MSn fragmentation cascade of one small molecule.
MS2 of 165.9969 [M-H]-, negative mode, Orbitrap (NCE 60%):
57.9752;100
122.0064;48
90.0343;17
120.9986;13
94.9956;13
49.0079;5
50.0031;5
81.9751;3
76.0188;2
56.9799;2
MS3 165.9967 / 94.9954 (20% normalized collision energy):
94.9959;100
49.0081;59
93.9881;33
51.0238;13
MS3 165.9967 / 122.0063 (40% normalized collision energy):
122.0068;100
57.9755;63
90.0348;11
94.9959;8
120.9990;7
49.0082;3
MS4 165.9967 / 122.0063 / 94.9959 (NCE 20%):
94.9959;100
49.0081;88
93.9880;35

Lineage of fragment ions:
C7H4NO2S-, minus CO2 gives C6H4NS-, minus CHN gives C5H3S-
formula: C7H5NO2S
name: 6H-thieno[2,3-b]pyrrole-5-carboxylic acid
smiles: O=C(O)c1cc2ccsc2[nH]1
